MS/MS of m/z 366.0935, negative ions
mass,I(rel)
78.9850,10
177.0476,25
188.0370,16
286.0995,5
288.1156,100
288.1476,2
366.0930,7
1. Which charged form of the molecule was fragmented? [M-H]-
2. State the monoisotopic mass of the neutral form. 367.1024
3. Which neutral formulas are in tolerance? C11H19ClFN7O2S (+3.9 ppm), C16H21N3O3S2 (-4.5 ppm), C10H21Cl2F2N5O3 (+5.0 ppm); 56 CHNOPSFCl formulas within 5 ppm
4. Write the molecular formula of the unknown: C16H21N3O3S2
5. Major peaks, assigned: 288.1156 C15H18N3OS-, 286.0995 C15H16N3OS-, 188.0370 C7H10NO3S-, 177.0476 C9H9N2S-, 78.9850 CH3O2S-
6. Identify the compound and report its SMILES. c1c(C)cc2nc(NC(=O)C3CCCCN3S(C)(=O)=O)sc2c1C
7. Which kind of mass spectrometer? Orbitrap ID-X
8. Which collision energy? NCE 30
